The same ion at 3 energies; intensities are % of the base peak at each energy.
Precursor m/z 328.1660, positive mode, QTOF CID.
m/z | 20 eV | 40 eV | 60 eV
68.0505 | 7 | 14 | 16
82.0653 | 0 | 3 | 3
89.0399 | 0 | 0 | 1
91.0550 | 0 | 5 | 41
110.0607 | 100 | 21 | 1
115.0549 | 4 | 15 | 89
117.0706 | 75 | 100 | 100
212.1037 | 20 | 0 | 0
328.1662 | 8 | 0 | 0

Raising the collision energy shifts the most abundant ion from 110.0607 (C6H8NO+) to 117.0706 (C9H9+).
Q: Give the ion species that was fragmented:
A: [M+H]+
Q: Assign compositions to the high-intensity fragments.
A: 212.1037 C9H14N3O3+, 117.0706 C9H9+, 115.0549 C9H7+, 110.0607 C6H8NO+, 91.0550 C7H7+, 68.0505 C4H6N+
Q: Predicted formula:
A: C18H21N3O3
Q: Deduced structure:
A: Cc1noc(C)c1CN(C)C(=O)C(=O)NC1CCc2ccccc21
